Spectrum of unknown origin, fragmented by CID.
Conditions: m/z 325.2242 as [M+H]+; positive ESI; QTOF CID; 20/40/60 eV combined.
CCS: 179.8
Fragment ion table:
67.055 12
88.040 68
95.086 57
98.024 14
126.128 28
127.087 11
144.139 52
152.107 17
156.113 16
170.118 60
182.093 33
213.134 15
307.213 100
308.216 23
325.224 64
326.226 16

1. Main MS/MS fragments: 307.213 C16H27N4O2+, 182.093 C8H12N3O2+, 170.118 C9H16NO2+, 156.113 C7H14N3O+, 152.107 C9H14NO+, 144.139 C8H18NO+, 126.128 C8H16N+, 95.086 C7H11+
2. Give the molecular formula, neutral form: C16H28N4O3
3. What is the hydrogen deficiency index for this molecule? 5
4. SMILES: CN(CC1CCCCC1O)C(=O)NCCc1nc(C(C)C)no1
